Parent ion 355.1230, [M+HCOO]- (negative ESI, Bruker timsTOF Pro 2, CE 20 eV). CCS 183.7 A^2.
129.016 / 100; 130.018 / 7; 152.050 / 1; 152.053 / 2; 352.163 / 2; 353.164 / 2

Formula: C14H16F2N4O2
Smiles: O=C(NCCOc1ccc(F)cc1F)NCCn1ccnc1
